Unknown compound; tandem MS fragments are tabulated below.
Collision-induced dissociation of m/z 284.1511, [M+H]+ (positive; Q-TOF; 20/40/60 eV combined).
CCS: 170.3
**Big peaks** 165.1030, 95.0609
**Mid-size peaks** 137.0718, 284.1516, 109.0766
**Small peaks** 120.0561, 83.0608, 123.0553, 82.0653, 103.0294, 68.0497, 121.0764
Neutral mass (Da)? 283.1433
Precursor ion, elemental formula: C15H18N5O+
Assign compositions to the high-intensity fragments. 165.1030 C9H13N2O+; 137.0718 C7H9N2O+; 120.0561 C6H6N3+; 109.0766 C6H9N2+; 95.0609 C5H7N2+
What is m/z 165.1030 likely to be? C9H13N2O+
The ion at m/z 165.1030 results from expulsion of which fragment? C6H5N3
Top-ranked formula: C15H17N5O
rdbe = 10
Can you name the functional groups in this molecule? aniline nitrogen; nitrile; pyridine; pyrazole
Output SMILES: Cn1cc(C2OCCCC2Nc2ccc(C#N)cn2)cn1
